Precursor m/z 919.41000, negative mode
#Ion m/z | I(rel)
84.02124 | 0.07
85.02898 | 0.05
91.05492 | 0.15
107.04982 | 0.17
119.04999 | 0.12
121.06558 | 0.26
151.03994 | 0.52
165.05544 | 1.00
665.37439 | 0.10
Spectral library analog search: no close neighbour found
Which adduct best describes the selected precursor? [M-H]-
Candidate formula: C50H64O16
What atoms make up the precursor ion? C50H63O16-
Peak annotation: 165.05544 C9H9O3-; 121.06558 C8H9O-; 119.04999 C8H7O-; 91.05492 C7H7-
Hydrogen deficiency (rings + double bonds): 19
Which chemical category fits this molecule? Phenylpropanoids and polyketides / Macrolides and analogues
Best-matching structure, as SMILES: COc1cccc(C)c1C(=O)OC1CC(OC2C(O)CC(OC3CCCC4C3C=CC3CCCCC=CC5C=C(C(=O)O)C(C)CC56OC(=O)C(=C6O)OC(=O)C34C)OC2C)OC(C)C1O
Name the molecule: Deschlorothricin
Instrument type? Orbitrap ID-X
Which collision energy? NCE 20/30/60 merged
